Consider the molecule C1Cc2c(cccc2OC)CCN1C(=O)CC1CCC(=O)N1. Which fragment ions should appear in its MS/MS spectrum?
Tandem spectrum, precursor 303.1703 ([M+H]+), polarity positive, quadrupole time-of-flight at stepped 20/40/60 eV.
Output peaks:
faint (up to 5%): [121.0654 [C8H9O+] 134.0706]
moderate (5 to 30%): [84.0452 [C4H6NO+] 91.0548 [C7H7+] 117.0703 [C9H9+] 119.0859 [C9H11+] 146.0732 [C10H10O+] 161.0965 [C11H13O+]]
intense (over 30%): [149.0964 [C10H13O+] 178.1232 [C11H16NO+] 220.1337 [C13H18NO2+] 303.1709 [C17H23N2O3+]]
